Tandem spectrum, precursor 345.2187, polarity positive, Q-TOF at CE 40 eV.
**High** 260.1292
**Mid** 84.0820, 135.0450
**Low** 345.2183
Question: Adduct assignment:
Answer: [M+H]+
Question: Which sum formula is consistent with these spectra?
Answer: C20H28N2O3
Question: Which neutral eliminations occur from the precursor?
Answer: C5H11N (piperidine) to 260.1292
Question: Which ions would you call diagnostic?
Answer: 84.0820 = tetrahydropyridinium (piperidine type)
Question: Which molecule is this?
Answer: 3-(1,3-dioxaindan-4-yl)-1-{2-[(piperidin-1-yl)methyl]pyrrolidin-1-yl}propan-1-one
Question: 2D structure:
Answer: C1CCC(CN2CCCCC2)N1C(=O)CCc1cccc2c1OCO2
